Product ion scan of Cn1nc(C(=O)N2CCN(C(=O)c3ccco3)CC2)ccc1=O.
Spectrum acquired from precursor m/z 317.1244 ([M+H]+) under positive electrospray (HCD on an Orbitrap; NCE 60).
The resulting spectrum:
+++ (30-100%): 95.013
++ (5-30%): 53.039, 109.029, 109.040, 137.035, 155.046, 176.044, 204.076, 230.092
+ (0-5%): 58.065, 214.060, 232.071
